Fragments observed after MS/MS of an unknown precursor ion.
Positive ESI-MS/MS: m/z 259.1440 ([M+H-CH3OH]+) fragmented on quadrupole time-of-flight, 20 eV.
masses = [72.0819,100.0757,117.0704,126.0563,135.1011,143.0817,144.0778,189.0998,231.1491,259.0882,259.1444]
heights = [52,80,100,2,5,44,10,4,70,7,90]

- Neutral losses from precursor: CO (carbon monoxide) to 231.1491
- Composition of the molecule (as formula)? C16H22N2O3
- Structure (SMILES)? COC(=O)C(C)(C)CNC(=O)NC1Cc2ccccc2C1
- Any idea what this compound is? methyl 3-{[(2,3-dihydro-1H-inden-2-yl)carbamoyl]amino}-2,2-dimethylpropanoate
